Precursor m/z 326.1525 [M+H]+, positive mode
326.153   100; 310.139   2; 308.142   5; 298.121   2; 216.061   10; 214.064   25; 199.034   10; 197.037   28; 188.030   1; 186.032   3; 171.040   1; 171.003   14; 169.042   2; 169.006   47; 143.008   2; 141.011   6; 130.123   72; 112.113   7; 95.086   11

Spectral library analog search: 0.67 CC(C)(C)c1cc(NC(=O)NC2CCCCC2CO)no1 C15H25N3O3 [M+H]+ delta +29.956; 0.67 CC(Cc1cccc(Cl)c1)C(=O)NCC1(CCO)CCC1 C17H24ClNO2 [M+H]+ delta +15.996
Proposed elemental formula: C17H24ClNO3
Determine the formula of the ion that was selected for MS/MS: C17H25ClNO3+
Losses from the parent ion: H2O (water) to 308.142
Top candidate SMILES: C1(NC(=O)Cc2cccc(Cl)c2OCC)CCC(CO)CC1
State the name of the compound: 2-(3-chloro-2-ethoxyphenyl)-N-[(1r,4r)-4-(hydroxymethyl)cyclohexyl]acetamide
Which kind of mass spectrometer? Bruker timsTOF Pro 2
CE: 20 eV
CCS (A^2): 179.1
